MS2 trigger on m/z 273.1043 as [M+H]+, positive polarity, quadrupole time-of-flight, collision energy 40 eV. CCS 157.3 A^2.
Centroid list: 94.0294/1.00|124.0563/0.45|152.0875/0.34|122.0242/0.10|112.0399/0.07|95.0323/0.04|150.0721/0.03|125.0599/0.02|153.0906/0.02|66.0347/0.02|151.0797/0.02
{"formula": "C15H13FN2O2", "smiles": "O=C(c1ncccc1O)N1CCCc2cc(F)ccc21"}
